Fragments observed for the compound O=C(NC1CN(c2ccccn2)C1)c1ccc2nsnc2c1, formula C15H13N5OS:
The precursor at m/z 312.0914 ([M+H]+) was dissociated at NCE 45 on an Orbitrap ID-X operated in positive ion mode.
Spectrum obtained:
- major: 107.060 [C6H7N2+],133.076 [C8H9N2+],162.996 [C7H3N2OS+]
- moderate: 95.060 [C5H7N2+],96.044,151.086
- minor: 121.076 [C7H9N2+],132.068 [C8H8N2+],134.060,162.012 [C7H4N3S+],294.081 [C15H12N5S+],312.092 [C15H14N5OS+]
